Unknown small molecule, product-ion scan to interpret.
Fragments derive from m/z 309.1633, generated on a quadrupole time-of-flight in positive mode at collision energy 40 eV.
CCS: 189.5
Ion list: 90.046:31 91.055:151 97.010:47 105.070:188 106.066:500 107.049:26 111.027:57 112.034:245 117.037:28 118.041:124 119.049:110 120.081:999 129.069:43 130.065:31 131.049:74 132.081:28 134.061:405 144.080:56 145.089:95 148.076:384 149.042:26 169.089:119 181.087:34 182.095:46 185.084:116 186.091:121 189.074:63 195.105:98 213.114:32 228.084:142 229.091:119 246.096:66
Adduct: [M+H]+
Formula: C16H24N2O2S
Smiles: C(=O)(NCC1(O)CCSCC1)c1ccc(CN(C)C)cc1
Name: 4-[(dimethylamino)methyl]-N-[(4-hydroxythian-4-yl)methyl]benzamide
